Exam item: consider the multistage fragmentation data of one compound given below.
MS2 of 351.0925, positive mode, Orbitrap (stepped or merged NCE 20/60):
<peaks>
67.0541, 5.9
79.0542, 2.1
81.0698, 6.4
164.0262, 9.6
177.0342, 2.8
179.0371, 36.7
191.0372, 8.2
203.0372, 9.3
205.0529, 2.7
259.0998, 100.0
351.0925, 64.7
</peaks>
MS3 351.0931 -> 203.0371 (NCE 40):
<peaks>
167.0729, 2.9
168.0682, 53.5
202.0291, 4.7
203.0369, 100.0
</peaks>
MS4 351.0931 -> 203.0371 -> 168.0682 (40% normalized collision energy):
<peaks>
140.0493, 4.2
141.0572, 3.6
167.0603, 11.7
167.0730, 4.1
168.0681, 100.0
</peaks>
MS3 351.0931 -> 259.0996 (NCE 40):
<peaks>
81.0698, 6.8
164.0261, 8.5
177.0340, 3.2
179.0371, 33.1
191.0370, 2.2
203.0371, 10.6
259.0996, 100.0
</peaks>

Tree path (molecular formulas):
C17H20ClN2O2S+ -(C6H12O2S)-> C11H8ClN2+ -(Cl)-> C11H8N2+
C17H20ClN2O2S+ -(C2H4O2S)-> C15H16ClN2+
- Ion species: [M+H]+
- What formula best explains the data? C17H19ClN2O2S
- What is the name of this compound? 7-(7-chloroquinolin-4-yl)-2lambda6-thia-7-azaspiro[4.5]decane-2,2-dione
- SMILES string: O=S1(=O)CCC2(CCCN(c3ccnc4cc(Cl)ccc34)C2)C1
